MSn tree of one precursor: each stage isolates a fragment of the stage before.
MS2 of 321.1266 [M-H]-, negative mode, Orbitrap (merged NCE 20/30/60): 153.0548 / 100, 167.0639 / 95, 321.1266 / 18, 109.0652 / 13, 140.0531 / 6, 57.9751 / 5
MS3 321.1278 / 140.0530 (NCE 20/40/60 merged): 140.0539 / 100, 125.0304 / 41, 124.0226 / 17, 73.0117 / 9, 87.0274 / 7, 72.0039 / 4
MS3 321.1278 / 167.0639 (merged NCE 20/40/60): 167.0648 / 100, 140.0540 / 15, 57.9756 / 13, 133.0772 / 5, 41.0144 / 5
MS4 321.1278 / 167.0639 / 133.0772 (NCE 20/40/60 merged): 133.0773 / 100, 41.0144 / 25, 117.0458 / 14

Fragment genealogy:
C16H21N2O3S-, minus C9H11NO3 gives C7H10NS-
C16H21N2O3S-, minus C8H10O3 gives C8H11N2S-, minus H2S gives C8H9N2-
1. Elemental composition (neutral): C16H22N2O3S
2. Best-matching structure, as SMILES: CC1CCc2nc(NC(=O)C3CCCCC3C(=O)O)sc2C1
